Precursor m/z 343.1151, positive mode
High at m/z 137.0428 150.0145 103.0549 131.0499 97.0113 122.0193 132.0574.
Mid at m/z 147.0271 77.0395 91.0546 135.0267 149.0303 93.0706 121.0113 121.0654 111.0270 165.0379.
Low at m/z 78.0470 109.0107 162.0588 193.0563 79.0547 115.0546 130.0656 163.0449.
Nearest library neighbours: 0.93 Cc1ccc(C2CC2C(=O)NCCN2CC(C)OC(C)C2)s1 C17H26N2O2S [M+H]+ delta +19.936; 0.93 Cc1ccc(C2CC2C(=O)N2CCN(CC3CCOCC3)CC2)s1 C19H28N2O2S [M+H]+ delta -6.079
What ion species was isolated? [M+H]+
State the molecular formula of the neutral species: C15H22N2O3S2
Assigned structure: Cc1ccc(C2CC2C(=O)NCCN2CCS(=O)(=O)CC2)s1
Proposed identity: N-[2-(1,1-dioxo-1lambda6-thiomorpholin-4-yl)ethyl]-2-(5-methylthiophen-2-yl)cyclopropane-1-carboxamide
Which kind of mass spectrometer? Bruker timsTOF Pro 2
Energy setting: 60 eV
Collision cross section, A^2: 188.4
